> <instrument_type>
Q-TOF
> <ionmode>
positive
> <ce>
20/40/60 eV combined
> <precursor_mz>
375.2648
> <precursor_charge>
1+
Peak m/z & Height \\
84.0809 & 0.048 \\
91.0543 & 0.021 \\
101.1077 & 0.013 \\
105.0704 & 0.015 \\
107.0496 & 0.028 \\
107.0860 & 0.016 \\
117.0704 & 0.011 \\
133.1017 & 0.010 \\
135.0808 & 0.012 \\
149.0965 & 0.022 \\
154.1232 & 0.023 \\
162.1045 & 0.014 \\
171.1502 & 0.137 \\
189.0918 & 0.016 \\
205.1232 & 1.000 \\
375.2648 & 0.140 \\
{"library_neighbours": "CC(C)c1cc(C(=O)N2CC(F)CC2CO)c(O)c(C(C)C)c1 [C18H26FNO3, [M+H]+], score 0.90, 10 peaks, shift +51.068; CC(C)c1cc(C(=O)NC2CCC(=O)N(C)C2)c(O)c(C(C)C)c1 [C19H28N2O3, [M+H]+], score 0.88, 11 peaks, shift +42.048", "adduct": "[M+H]+", "neutral_mass": "374.2569", "formula": "C22H34N2O3", "fragments": "205.1232 C13H17O2+; 171.1502 C9H19N2O+; 84.0809 C5H10N+", "smiles": "CC(C)C(=O)N1CCC(NC(=O)c2cc(C(C)C)cc(C(C)C)c2O)CC1"}
